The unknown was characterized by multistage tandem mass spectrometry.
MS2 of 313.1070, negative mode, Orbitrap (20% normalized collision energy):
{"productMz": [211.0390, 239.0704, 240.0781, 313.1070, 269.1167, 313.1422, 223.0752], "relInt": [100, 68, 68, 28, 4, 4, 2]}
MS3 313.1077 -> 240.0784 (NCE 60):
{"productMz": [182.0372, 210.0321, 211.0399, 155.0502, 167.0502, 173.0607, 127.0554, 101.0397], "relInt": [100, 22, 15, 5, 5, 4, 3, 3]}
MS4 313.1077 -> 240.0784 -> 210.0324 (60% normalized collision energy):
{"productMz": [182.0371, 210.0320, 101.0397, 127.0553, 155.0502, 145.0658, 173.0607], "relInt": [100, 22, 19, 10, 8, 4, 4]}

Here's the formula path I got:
C18H17O5- -(C3H5O2)-> C15H12O3- -(C2H6)-> C13H6O3-
How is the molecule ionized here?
[M-H]-
What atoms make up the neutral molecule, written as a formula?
C18H18O5
Translate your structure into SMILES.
CCOc1ccc(C(=O)c2ccccc2C(=O)O)cc1OCC
